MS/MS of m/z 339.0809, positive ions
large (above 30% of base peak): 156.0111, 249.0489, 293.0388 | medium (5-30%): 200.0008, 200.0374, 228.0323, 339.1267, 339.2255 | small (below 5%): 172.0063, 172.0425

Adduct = [M+H]+
Neutral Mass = 338.0737
Formula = C15H15FN2O4S
Instrument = Orbitrap ID-X
Collision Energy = 20% (normalized)
